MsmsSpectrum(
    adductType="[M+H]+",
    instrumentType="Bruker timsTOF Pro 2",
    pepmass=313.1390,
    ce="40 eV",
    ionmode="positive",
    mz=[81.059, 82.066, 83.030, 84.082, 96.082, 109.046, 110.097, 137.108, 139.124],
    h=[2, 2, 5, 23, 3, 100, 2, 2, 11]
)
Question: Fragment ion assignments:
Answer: 139.124 C8H15N2+; 109.046 C7H6F+; 84.082 C5H10N+
Question: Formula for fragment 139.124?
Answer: C8H15N2+
Question: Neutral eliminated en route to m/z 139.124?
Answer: C7H7FO2S
Question: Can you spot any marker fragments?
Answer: 109.046 = fluorobenzyl
Question: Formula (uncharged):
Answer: C15H21FN2O2S
Question: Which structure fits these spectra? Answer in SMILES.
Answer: CC1CN2CCCC2CN1S(=O)(=O)Cc1cccc(F)c1
Question: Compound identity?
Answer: 2-[(3-fluorophenyl)methanesulfonyl]-3-methyl-octahydropyrrolo[1,2-a]pyrazine
